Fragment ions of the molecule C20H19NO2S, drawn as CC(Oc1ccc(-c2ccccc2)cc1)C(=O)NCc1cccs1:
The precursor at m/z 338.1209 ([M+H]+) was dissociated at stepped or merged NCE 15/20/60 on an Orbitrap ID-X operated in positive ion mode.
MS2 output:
Intense (> 30 %): 97.010 [C5H5S+]	197.096 [C14H13O+]
Moderate (5–30 %): 56.049 [C3H6N+]	153.070 [C12H9+]	169.101 [C13H13+]	179.086 [C14H11+]	226.123 [C15H16NO+]	254.118 [C16H16NO2+]
Faint (≤ 5 %): 44.049 [C2H6N+]	141.070 [C11H9+]	152.062 [C12H8+]	154.078 [C12H10+]
